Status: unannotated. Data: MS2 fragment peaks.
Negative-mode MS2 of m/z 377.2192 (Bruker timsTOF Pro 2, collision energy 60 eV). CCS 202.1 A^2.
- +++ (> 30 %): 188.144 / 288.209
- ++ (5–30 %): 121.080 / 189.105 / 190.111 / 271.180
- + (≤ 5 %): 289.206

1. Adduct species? [M+HCOO]-
2. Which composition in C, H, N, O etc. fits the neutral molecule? C18H28N4O2
3. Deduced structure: c1cc(CN2CCCCCC2)ccc1CNC(=O)C(C)NC(N)=O
4. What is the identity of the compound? N-({4-[(azepan-1-yl)methyl]phenyl}methyl)-2-(carbamoylamino)propanamide
